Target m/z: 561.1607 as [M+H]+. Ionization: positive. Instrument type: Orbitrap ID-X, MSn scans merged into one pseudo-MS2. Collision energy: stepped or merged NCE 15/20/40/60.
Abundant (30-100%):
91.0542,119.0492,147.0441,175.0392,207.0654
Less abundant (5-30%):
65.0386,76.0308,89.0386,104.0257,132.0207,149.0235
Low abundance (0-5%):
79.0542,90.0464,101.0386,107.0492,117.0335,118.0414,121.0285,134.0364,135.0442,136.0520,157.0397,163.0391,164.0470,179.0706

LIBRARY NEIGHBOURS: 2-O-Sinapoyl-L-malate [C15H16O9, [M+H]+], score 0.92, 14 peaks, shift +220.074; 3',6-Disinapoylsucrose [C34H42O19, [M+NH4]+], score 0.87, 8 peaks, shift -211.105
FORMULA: C27H28O13
FRAGMENTS: 207.0654 C11H11O4+; 175.0392 C10H7O3+; 147.0441 C9H7O2+; 119.0492 C8H7O+; 91.0542 C7H7+
NP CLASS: Shikimates and Phenylpropanoids; Phenylpropanoids (C6-C3)
NAME: 5-O-caffeoyl-4-O-sinapoylquinic acid
SMILES: COc1cc(C=CC(=O)OC2C(O)CC(O)(C(=O)O)CC2OC(=O)C=Cc2ccc(O)c(O)c2)cc(OC)c1O
REPORTED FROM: Gardenia jasminoides
